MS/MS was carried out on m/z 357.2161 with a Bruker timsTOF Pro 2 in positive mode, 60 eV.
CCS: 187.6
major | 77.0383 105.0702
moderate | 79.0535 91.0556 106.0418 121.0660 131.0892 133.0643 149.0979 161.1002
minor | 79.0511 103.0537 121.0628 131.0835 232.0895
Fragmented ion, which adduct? [M+Na]+
Which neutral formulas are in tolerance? C19H30N2O3 (+3.7 ppm), C17H27FN6 (-3.7 ppm), C16H32ClFN4 (-9.2 ppm); 16 CHNOPSFCl formulas within 10 ppm
Elemental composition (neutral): C19H30N2O3
Candidate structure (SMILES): CCOc1cc(C)ccc1CNC(=O)N(C)C1CCC(CO)CC1
Proper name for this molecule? 3-[(2-ethoxy-4-methylphenyl)methyl]-1-[4-(hydroxymethyl)cyclohexyl]-1-methylurea
